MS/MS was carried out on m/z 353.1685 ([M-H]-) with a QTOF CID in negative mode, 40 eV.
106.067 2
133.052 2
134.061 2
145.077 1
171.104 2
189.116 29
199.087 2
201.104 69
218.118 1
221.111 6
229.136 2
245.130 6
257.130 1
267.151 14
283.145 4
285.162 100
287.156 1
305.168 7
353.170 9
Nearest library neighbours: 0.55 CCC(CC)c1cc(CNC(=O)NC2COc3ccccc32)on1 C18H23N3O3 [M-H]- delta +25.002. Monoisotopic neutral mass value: 354.1755. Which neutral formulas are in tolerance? C18H24F2N2O3 (+0.8 ppm), C12H25F2N6O2P (+3.7 ppm), C14H31N2O4PS (+4.4 ppm), C20H31ClOS (-7.4 ppm); 48 CHNOPSFCl formulas within 10 ppm. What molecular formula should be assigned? C18H24F2N2O3. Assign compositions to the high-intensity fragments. 283.145 C17H19N2O2-; 267.151 C17H19N2O-; 245.130 C14H17N2O2-; 201.104 C12H13N2O-; 189.116 C12H15NO-. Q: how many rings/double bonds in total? 7. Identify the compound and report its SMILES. Cc1cc(C(=O)N2CCC(OC(F)F)C2)ccc1NC(=O)CC(C)C. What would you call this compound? N-{4-[(3S)-3-(difluoromethoxy)pyrrolidine-1-carbonyl]-2-methylphenyl}-3-methylbutanamide.
